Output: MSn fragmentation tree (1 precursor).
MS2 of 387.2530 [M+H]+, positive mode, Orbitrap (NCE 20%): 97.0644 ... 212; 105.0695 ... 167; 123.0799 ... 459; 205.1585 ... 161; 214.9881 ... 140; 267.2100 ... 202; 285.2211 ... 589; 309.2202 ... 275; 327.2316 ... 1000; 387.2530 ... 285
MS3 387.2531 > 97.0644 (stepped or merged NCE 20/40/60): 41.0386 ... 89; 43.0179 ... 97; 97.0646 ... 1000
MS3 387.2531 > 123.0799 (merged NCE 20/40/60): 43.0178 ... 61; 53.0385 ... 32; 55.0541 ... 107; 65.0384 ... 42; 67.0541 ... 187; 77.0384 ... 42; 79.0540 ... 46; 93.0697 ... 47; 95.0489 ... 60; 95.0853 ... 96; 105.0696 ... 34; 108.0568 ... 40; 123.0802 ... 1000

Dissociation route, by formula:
C24H35O4+ -(C18H26O3)-> C6H9O+
C24H35O4+ -(C16H24O3)-> C8H11O+
Q: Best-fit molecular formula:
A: C24H34O4
Q: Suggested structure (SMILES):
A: C12(C)CCC3C(CC(C)C4=CC(=O)CCC43C)C1CCC2(OC(C)=O)C(C)=O
Q: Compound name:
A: Medroxyprogesterone Acetate,(S)
